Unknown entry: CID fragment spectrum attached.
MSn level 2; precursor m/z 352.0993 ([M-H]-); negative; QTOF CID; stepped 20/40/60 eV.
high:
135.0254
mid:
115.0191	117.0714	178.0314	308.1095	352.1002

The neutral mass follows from [M-H]- as 352.0993 + 1.0073 = 353.1066 Da.
91 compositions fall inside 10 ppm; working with C20H16FNO4 (+0.7 ppm; RDBE 13).
Assign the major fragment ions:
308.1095 C19H15FNO2-, loss of carbon dioxide (CO2)
178.0314 C9H5FNO2-, loss of C11H10O2
135.0254 C8H4FO-, loss of C12H11NO3
117.0714 C9H9-, loss of C11H6FNO4
115.0191 C8H3O-, loss of C12H12FNO3
Interpreted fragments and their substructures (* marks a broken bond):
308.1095 *C1CN(C(=O)c2cc3cccc(F)c3o2)CC1c1ccccc1
178.0314 *N(*)C(=O)c1cc2cccc(F)c2o1
135.0254 *c1cc2cccc(F)c2o1
115.0191 *c1cc2cccc(*)c2o1
Output: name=(3S,4R)-1-(7-fluoro-1-benzofuran-2-carbonyl)-4-phenylpyrrolidine-3-carboxylic acid; formula=C20H16FNO4; smiles=O=C(O)C1CN(C(=O)c2cc3cccc(F)c3o2)CC1c1ccccc1
